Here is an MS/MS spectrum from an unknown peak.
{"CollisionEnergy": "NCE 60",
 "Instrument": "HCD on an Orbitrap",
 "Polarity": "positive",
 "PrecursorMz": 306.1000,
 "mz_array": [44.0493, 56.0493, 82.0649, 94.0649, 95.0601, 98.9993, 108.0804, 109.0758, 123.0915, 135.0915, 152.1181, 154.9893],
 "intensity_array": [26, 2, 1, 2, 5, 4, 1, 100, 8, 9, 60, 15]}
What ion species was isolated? [M+H]+. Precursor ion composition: C15H17ClN3O2+. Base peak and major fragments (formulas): 152.1181 C8H14N3+, 109.0758 C6H9N2+, 44.0493 C2H6N+. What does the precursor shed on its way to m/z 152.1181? C7H3ClO2. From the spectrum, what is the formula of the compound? C15H16ClN3O2. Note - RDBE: 9. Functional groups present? amide; phenol; benzene ring; pyrazole; aryl chloride. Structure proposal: Cn1ncc2c1CCCN(C(=O)c1ccc(Cl)cc1O)C2.
